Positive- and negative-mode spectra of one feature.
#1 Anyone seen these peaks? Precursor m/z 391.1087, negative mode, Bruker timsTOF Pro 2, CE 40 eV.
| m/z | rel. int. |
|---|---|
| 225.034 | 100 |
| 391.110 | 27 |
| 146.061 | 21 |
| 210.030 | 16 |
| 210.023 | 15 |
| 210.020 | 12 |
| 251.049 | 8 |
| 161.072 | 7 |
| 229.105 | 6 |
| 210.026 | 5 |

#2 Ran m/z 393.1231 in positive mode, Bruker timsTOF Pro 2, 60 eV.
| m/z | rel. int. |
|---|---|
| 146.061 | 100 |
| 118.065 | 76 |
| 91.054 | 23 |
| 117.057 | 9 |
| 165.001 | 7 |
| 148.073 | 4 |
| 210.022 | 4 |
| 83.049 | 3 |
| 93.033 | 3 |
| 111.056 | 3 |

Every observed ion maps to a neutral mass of 392.1160 from 391.1087 as [M-H]-, 392.1158 from 393.1231 as [M+H]+.
Provide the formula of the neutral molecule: C17H20N4O5S. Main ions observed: from the [M+H]+ precursor, 165.001 C8H5O2S+, 146.061 C9H8NO+, 118.065 C8H8N+, 117.057 C8H7N+, 91.054 C7H7+. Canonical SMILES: Cc1noc(C2CCC(CNS(=O)(=O)c3ccc4c(c3)C(=O)NCC4)O2)n1.
